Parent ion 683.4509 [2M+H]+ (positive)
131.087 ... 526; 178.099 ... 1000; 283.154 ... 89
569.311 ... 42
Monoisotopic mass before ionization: 341.2216. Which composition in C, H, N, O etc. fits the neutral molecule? C19H27N5O. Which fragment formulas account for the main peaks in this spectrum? 283.154 C16H19N4O+; 178.099 C9H12N3O+; 131.087 C10H11+. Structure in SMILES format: C(=O)(NCc1cccc(NC(C)C)c1)N1CCCc2c(cnn2C)C1. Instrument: Bruker timsTOF Pro 2. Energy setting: 60 eV. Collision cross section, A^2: 247.0.
